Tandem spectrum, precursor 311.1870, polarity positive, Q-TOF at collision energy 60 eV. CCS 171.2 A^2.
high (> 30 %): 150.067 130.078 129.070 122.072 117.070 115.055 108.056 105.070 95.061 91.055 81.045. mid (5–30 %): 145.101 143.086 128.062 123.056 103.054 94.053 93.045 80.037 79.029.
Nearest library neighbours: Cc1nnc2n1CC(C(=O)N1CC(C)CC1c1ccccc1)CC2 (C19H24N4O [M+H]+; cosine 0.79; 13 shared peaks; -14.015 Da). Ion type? [M+H]+. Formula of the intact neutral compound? C18H22N4O. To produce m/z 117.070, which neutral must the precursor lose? C9H14N4O. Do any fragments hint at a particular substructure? 91.055 = benzyl/tropylium. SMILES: CN(CC(=O)NC1CCCCc2ccccc21)c1cnccn1.
